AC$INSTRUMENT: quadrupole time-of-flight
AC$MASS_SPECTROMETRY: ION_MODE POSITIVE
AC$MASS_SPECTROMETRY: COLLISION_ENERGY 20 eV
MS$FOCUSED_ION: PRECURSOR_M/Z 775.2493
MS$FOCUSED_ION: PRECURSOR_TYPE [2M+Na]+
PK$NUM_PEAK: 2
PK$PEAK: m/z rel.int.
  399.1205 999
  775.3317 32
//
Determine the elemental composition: C18H21ClN4O3.
